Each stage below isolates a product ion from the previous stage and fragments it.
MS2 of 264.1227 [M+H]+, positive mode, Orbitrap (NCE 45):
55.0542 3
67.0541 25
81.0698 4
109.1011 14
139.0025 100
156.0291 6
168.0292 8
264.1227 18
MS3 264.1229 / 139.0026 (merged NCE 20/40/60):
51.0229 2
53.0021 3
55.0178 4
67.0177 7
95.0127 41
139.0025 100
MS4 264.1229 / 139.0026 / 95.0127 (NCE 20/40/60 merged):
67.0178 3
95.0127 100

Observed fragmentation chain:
C14H18NO4+, minus C8H15N gives C6H3O4+, minus CO2 gives C5H3O2+
formula: C14H17NO4
smiles: O=C(O)c1ccc(C(=O)N2CC3CCCCC3C2)o1
